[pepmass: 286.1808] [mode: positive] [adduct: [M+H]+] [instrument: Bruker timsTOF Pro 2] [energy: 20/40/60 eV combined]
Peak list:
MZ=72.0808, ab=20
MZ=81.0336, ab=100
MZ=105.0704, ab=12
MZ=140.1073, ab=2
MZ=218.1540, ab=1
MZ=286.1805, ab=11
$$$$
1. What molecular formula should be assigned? C18H23NO2
2. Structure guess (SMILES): o1cccc1CN(C(=O)CC(C)c1ccccc1)C(C)C
